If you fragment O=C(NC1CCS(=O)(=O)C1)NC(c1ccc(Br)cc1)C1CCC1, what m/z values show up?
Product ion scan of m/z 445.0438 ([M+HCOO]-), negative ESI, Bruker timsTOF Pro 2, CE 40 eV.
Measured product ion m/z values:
strong (>30%): 78.985 281.030
medium (5-30%): 78.918 80.050 117.000 235.974 264.003 399.032
CCS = 211.0
